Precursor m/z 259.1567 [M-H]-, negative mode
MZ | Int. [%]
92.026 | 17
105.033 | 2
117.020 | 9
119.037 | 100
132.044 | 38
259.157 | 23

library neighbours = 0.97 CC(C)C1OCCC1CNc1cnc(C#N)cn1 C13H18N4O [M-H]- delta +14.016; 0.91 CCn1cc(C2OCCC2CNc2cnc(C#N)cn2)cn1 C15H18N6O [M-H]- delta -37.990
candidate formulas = C14H20N4O (+1.0 ppm), C12H25N2O2P (-5.3 ppm), C9H20F4N4 (+6.0 ppm), C13H24O5 (+6.2 ppm); 8 CHNOPSFCl formulas within 10 ppm
formula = C14H20N4O
fragments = 119.037 C5H3N4-, 117.020 C5HN4-, 92.026 C4H2N3-
groups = nitrile
smiles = CC(C)(C)C1OCCC1CNc1cnc(C#N)cn1
name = 5-({[(2S,3R)-2-tert-butyloxolan-3-yl]methyl}amino)pyrazine-2-carbonitrile
instrument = Bruker timsTOF Pro 2
collision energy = 40 eV
ccs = 165.9
